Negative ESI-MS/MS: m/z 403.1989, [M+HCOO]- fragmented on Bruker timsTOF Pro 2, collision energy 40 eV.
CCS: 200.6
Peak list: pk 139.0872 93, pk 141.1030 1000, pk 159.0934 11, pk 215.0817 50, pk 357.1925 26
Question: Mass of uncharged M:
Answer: 358.2005
Question: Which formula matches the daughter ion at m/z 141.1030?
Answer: C7H13N2O-
Question: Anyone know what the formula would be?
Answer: C19H26N4O3
Question: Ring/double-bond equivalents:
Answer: 9
Question: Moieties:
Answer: amide, lactam, urea, benzene ring, piperidine
Question: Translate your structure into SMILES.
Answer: c1ccccc1N1C(=O)C(NC(=O)N2CCCC(NC(C)=O)C2)CC1C
